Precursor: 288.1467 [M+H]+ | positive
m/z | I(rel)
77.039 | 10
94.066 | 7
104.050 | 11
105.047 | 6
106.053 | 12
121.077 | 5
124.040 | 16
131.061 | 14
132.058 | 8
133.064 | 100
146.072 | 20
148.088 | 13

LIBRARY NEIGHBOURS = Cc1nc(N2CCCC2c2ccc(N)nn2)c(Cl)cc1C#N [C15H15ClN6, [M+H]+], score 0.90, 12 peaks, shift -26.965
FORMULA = C14H17N5O2
PRECURSOR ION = C14H18N5O2+
FRAGMENTS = 146.072 C8H8N3+; 131.061 C8H7N2+; 124.040 C6H6NO2+
SMILES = CCc1ocnc1C(=O)N1CCCC1c1ccc(N)nn1
INSTRUMENT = Bruker timsTOF Pro 2
COLLISION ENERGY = 60 eV
